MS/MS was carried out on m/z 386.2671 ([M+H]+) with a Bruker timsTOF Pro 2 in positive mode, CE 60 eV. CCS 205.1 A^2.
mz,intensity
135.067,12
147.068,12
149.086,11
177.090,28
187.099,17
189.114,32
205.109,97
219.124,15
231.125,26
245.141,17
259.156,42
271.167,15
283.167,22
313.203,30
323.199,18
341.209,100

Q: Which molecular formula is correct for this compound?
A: C20H31N7O
Q: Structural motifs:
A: alcohol; tertiary amine; aniline nitrogen; piperidine; pyrrolidine; pyrazole; pyrimidine
Q: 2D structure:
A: CN(C)CC1CC(O)CN1c1cc(N2CCC(Cc3ccn[nH]3)CC2)ncn1
